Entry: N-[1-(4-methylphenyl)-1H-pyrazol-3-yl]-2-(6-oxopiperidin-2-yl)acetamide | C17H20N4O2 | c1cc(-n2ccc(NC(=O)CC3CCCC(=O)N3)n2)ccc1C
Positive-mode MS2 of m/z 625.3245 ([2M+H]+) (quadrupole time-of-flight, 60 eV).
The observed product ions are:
98.060(32) C5H8NO+ | 140.071(6) C7H10NO2+ | 174.103(100) C10H12N3+ | 198.103(51) C12H12N3+ | 216.114(78) C12H14N3O+ | 313.166(5) C17H21N4O2+
